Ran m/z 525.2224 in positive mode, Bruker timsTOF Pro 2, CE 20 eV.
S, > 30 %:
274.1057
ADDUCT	[2M+Na]+
FORMULA	C13H17NO4
PRECURSOR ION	C26H34N2NaO8+
